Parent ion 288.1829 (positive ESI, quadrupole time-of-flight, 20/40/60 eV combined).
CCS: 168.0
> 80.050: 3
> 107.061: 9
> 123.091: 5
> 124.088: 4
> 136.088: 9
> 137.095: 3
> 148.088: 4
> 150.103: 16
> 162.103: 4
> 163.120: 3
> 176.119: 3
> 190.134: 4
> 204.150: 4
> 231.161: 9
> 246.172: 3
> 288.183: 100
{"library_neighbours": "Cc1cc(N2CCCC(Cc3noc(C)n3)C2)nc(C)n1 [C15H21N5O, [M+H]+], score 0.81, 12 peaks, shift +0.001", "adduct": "[M+H]+", "formula": "C15H21N5O", "groups": "piperidine, pyrimidine", "smiles": "o1nc(CC2CCCN(c3nc(C)ncc3C)C2)nc1C"}
